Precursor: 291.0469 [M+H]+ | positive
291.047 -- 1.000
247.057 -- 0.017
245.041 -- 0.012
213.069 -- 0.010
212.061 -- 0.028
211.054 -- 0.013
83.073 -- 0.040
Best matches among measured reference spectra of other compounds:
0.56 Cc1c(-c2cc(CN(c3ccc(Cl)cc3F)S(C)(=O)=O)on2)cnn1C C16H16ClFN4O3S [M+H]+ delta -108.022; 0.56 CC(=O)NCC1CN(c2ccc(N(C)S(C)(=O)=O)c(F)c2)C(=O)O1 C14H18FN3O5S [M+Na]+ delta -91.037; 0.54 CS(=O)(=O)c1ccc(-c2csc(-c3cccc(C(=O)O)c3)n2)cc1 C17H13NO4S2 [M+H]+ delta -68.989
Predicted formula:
C10H14N2O4S2
Annotated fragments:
83.073 C5H9N+
Ring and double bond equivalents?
5
Structure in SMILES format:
OC(=O)c1cnc(C2CCN(S(C)(=O)=O)CC2)s1
MS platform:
Orbitrap ID-X
Collision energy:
NCE 20
